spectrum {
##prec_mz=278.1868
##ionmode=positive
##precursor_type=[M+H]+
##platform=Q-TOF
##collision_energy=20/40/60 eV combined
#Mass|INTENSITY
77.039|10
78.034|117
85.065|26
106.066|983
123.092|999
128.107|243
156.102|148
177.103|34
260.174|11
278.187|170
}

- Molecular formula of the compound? C15H23N3O2
- Assign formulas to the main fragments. 156.102 C8H14NO2+; 128.107 C7H14NO+; 123.092 C7H11N2+; 106.066 C7H8N+; 78.034 C5H4N+
- SMILES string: c1(C(C)NC(=O)C(C)NC(=O)C(C)(C)C)ccccn1
